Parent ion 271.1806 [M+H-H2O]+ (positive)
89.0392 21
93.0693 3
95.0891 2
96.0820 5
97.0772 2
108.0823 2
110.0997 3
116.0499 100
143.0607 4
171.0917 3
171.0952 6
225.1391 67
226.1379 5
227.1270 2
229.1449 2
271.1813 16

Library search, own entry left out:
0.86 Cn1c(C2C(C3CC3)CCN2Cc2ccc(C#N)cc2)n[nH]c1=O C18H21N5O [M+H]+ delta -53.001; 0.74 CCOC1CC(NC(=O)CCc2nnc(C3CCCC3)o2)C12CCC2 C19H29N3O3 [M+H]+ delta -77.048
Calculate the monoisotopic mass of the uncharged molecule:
288.1838
Which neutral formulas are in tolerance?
C17H24N2O2 (+0.4 ppm), C12H25ClN6 (+3.4 ppm), C10H21FN8O (+5.7 ppm), C15H23F3N2 (+8.9 ppm), C13H20N8 (+9.7 ppm); 11 CHNOPSFCl formulas within 10 ppm
Based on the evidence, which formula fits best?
C17H24N2O2
Elemental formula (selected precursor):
C17H23N2O+
Loss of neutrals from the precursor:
C2H6O (ethanol) to 225.1391
Anyone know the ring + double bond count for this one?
7
Structure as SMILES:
C(NCC1(O)CC(OCC)C1(C)C)c1ccc(C#N)cc1
Which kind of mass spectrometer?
Bruker timsTOF Pro 2
Energy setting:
stepped 20/40/60 eV
Collision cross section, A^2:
169.7
